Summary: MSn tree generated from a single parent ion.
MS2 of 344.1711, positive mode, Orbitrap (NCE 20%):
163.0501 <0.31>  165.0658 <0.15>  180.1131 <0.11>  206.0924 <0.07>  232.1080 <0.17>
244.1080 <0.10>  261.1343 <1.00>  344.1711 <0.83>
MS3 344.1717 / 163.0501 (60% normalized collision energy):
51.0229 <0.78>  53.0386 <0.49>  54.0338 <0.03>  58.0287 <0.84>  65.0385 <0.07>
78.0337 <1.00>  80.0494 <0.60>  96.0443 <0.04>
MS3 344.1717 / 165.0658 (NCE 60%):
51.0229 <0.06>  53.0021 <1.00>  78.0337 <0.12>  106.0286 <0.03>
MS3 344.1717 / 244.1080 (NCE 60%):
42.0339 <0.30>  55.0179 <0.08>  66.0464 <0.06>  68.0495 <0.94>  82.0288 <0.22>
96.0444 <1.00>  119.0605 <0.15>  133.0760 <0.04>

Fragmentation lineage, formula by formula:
C17H22N5O3+, minus C9H15N3O gives C8H7N2O2+
C17H22N5O3+, minus C9H13N3O gives C8H9N2O2+
C17H22N5O3+, minus C4H8N2O gives C13H14N3O2+
Precursor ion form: [M+H]+
So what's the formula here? C17H21N5O3
Annotated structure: CNC(=O)c1ccc(C(=O)N2CCN(Cc3cc(C)no3)CC2)cn1
